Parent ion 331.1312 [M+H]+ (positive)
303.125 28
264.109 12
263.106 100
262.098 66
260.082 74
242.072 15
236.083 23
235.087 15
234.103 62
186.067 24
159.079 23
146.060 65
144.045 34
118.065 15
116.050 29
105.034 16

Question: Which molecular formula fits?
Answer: C18H14N6O
Question: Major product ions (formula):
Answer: 262.098 C16H12N3O+, 260.082 C16H10N3O+, 234.103 C15H12N3+, 186.067 C10H8N3O+, 105.034 C7H5O+
Question: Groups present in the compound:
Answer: amide, benzene ring, imidazole
Question: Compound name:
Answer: N-[3-(1H-imidazol-1-yl)phenyl]-3-(1H-1,2,3-triazol-1-yl)benzamide
Question: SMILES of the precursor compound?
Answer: C(=O)(Nc1cccc(-n2ccnc2)c1)c1cccc(-n2ccnn2)c1
Question: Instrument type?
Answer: Bruker timsTOF Pro 2
Question: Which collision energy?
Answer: 40 eV
Question: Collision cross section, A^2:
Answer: 178.8
